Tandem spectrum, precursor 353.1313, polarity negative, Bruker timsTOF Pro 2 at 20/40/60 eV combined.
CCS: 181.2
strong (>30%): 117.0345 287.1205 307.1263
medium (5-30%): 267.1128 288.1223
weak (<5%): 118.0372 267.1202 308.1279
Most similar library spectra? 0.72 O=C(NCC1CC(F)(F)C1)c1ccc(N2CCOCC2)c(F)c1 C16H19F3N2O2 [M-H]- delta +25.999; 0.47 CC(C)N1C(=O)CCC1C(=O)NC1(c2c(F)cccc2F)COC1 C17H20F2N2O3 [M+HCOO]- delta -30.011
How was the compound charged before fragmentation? [M+HCOO]-
Formula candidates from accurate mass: C16H18F2N2O2 (-1.7 ppm), C11H18F6N2O (+2.5 ppm), C8H20ClF3N6O (-2.7 ppm), C12H22FN2O4P (+9.7 ppm); 34 CHNOPSFCl formulas within 10 ppm
So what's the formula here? C16H18F2N2O2
Which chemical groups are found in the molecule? amide; tertiary amine; benzene ring; pyrrolidine; furan
Proposed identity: N-{[1-(2,2-difluoroethyl)pyrrolidin-2-yl]methyl}-1-benzofuran-3-carboxamide
Please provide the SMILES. O=C(NCC1CCCN1CC(F)F)c1coc2ccccc12
